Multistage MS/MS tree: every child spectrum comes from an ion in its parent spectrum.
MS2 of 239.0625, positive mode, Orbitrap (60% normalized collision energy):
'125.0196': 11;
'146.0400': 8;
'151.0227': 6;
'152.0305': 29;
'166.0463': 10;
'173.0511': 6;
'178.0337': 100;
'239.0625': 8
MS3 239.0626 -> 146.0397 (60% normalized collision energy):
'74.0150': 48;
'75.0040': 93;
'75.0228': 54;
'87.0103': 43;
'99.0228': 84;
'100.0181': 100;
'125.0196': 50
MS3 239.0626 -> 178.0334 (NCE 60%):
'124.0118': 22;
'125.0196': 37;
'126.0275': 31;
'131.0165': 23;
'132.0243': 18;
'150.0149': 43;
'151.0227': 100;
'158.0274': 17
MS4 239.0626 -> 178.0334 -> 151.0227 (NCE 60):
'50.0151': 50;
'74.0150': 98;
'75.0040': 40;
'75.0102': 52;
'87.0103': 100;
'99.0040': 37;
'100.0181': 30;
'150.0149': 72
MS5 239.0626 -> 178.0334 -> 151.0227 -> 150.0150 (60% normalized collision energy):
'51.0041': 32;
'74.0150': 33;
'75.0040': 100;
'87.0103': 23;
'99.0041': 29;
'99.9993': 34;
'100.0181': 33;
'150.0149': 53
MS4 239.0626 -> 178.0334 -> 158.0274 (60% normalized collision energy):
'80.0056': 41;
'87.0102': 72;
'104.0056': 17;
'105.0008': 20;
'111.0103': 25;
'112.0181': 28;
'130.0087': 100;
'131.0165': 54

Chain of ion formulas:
C11H9F2N2O2+ -(C2H5O2)-> C9H4F2N2+ -(CHN)-> C8H3F2N+ -(H)-> C8H2F2N+
C11H9F2N2O2+ -(C2H5O2)-> C9H4F2N2+ -(FH)-> C9H3FN2+
Question: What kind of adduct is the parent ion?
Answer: [M+H]+
Question: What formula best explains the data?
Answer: C11H8F2N2O2
Question: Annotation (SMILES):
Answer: Cc1cc(C(=O)O)nn1-c1ccc(F)cc1F
